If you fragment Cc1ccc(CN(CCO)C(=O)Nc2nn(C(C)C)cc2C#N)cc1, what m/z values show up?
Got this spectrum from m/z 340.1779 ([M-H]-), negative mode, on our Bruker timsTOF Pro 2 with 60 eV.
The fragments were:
strong (>30%): 106.0288 133.0156
medium (5-30%): 90.0097 107.0375
Ion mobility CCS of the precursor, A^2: 194.7
